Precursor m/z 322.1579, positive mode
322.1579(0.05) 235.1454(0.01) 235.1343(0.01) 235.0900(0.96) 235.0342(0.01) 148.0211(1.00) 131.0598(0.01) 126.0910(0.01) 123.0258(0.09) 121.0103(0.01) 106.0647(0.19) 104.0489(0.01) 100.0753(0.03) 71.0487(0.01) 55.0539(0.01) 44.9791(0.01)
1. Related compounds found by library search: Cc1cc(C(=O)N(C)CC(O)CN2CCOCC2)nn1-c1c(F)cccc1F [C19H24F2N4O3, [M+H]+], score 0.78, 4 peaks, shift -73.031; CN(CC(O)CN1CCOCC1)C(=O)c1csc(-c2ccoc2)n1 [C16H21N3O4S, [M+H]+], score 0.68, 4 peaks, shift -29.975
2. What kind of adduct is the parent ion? [M+H]+
3. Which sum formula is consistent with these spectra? C16H23N3O2S
4. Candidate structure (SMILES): CCCC(=O)NC(=S)Nc1ccc(CN2CCOCC2)cc1
5. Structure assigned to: N-{[4-(morpholin-4-ylmethyl)phenyl]carbamothioyl}butanamide
6. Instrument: Orbitrap ID-X
7. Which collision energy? stepped or merged NCE 15/20/60
